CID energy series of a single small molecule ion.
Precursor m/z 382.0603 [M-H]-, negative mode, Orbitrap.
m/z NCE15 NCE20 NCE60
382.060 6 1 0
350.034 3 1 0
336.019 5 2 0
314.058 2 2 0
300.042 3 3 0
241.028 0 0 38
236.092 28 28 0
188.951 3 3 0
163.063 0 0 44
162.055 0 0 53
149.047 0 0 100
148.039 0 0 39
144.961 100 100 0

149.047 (C8H7NO2-) becomes the base peak at high energy, while 144.961 (C6H3Cl2-) holds that role at low energy.
Determine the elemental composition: C18H19Cl2NO4. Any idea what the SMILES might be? CCOC(=O)C1=C(C)NC(C)=C(C(=O)OC)C1c1cccc(Cl)c1Cl. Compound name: felodipine.
